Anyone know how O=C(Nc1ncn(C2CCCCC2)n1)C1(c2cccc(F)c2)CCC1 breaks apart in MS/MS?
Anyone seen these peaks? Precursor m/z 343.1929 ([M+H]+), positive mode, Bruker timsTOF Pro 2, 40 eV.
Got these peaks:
85.051	40
109.045	11
121.045	8
135.061	91
149.077	100
159.061	9
177.071	5
205.089	5
215.073	20
233.084	22
243.105	23
261.115	22
CCS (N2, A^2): 189.0
